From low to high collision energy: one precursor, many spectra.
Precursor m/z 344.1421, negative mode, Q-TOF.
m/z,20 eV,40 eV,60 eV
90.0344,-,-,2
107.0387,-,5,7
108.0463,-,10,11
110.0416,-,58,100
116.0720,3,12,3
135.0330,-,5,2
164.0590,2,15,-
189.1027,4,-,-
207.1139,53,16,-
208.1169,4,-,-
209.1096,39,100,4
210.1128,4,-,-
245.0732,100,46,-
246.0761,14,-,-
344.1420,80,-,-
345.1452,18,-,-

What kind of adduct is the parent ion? [M-H]-. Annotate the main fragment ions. 209.1096 C11H14FN2O-; 207.1139 C11H15N2O2-; 164.0590 C8H8N2O2-; 110.0416 C6H5FN-. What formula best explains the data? C18H20FN3O3. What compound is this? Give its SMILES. Cc1ccc(C(=O)N(CC(=O)Nc2ccc(F)cc2)C(C)C)c(=O)[nH]1.
